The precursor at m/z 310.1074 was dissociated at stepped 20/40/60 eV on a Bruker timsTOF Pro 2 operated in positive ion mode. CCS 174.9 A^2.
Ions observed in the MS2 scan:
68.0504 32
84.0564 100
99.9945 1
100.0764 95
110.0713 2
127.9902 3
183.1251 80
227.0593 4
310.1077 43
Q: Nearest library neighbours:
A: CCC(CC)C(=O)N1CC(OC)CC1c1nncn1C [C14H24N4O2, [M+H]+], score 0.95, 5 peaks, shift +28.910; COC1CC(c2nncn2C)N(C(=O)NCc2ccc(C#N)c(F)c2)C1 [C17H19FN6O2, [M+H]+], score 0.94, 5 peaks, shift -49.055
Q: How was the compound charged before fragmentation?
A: [M+H]+
Q: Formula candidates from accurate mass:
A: C10H17ClFN5O3 (-0.9 ppm), C13H16ClN5O2 (+2.8 ppm), C8H16ClF4N5O (+7.0 ppm), C9H20N5O3PS (-7.5 ppm); 46 CHNOPSFCl formulas within 10 ppm
Q: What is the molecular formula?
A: C13H16ClN5O2
Q: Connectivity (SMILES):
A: C1C(OC)CC(c2nncn2C)N1C(=O)c1cc(Cl)c[nH]1
